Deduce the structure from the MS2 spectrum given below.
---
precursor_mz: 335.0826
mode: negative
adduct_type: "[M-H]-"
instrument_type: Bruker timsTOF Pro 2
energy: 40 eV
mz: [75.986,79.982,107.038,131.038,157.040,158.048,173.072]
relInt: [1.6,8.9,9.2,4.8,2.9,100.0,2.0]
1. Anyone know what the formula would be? C14H16N4O4S
2. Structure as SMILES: COc1ccc(-n2ccc(C(=O)N3CC(S(N)(=O)=O)C3)n2)cc1
